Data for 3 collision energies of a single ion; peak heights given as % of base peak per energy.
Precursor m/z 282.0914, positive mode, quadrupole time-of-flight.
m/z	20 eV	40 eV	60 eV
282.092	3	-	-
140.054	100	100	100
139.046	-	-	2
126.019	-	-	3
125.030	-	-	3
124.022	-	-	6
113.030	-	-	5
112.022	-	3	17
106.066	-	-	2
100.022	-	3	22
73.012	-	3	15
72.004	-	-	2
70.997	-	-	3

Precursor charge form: [M+H]+
Can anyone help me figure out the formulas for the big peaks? 140.054 C7H10NS+; 100.022 C4H6NS+
What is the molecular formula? C12H15N3O3S
Canonical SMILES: COc1cc(C(=O)NC(C)(C)c2nc(C)cs2)on1
Identity: 3-methoxy-N-[2-(4-methyl-1,3-thiazol-2-yl)propan-2-yl]-1,2-oxazole-5-carboxamide
